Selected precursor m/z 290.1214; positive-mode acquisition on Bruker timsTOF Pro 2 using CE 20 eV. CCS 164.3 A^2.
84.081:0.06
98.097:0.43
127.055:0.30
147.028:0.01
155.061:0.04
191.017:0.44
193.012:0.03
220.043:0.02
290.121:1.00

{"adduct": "[M+H]+", "candidate_formulas": "C16H19NO2S (+1.6 ppm), C13H20FNO3S (-2.3 ppm), C10H22Cl2FN3O (+6.0 ppm), C9H16FN7OS (+7.0 ppm), C8H18ClF2N5O2 (+8.4 ppm); 27 CHNOPSFCl formulas within 10 ppm", "formula": "C16H19NO2S", "precursor_ion": "C16H20NO2S+", "fragments": "191.017 C10H7O2S+, 127.055 C10H7+, 98.097 C6H12N+", "smiles": "CC1CCCN(S(=O)(=O)c2ccc3ccccc3c2)C1"}
